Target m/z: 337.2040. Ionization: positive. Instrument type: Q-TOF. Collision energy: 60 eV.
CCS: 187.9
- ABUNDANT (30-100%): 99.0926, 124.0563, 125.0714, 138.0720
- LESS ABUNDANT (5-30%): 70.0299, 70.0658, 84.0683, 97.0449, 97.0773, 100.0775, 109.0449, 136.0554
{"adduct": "[M+H]+", "neutral_mass": "336.1962", "precursor_ion": "C17H26FN4O2+", "fragments": "125.0714 C6H9N2O+, 124.0563 C7H7FN+, 109.0449 C7H6F+, 100.0775 C5H10NO+, 99.0926 C5H11N2+, 97.0773 C5H9N2+, 70.0658 C4H8N+, 70.0299 C3H4NO+", "diagnostic_ions": "109.0449 = fluorobenzyl", "formula": "C17H25FN4O2", "rdbe": "7", "groups": "amide; tertiary amine; urea; benzene ring; piperazine; aryl fluoride", "smiles": "CC(C)N(C)C(=O)N1CCN(CC(=O)Nc2ccc(F)cc2)CC1"}
